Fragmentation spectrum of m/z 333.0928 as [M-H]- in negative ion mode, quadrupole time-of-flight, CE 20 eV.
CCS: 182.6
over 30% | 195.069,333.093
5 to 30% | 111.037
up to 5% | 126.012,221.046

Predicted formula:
C16H16ClFN4O
Structure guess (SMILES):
O=C(Nc1ccncc1F)N1CCN(c2cccc(Cl)c2)CC1
